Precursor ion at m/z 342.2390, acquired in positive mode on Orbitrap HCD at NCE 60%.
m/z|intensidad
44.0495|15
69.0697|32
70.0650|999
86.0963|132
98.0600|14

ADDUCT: [M+H]+
NEUTRAL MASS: 341.2315
CANDIDATE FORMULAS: C17H31N3O4 (+0.8 ppm), C14H32FN3O5 (-2.6 ppm), C18H27N7 (-3.1 ppm), C20H30F3N (-3.8 ppm), C18H32FN3S (+4.8 ppm); 9 CHNOPSFCl formulas within 5 ppm
FORMULA: C17H31N3O4
PRECURSOR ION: C17H32N3O4+
FRAGMENTS: 86.0963 C5H12N+; 70.0650 C4H8N+; 69.0697 C5H9+
DIAGNOSTIC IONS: 86.0963 = leucine/isoleucine immonium, 70.0650 = pyrrolinium (proline/pyrrolidine immonium)
CLASS: Amino acids, peptides, and analogues
NP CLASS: Amino acids and Peptides / Small peptides / Dipeptides
SMILES: CCC(C)C(N)C(=O)N1CCCC1C(=O)NC(C(=O)O)C(C)CC
NAME: diprotin A
REPORTED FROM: Bacillus cereus
